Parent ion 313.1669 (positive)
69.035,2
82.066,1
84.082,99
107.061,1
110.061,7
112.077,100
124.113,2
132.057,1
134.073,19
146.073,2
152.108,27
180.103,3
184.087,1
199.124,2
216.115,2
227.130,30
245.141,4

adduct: [M+H]+
candidate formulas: C14H29FO2S2 (+1.0 ppm), C9H22ClFN8O (+2.3 ppm), C17H20N4O2 (+3.2 ppm), C13H26ClFN2O3 (-6.3 ppm); 31 CHNOPSFCl formulas within 10 ppm
formula: C17H20N4O2
fragments: 227.130 C13H15N4+; 112.077 C6H10NO+; 84.082 C5H10N+
smiles: O=C(Nc1ccc2[nH]ncc2c1)C1CCCN(C(=O)C2CC2)C1
name: 1-cyclopropanecarbonyl-N-(1H-indazol-5-yl)piperidine-3-carboxamide
instrument: Bruker timsTOF Pro 2
collision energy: 40 eV
ccs: 178.6
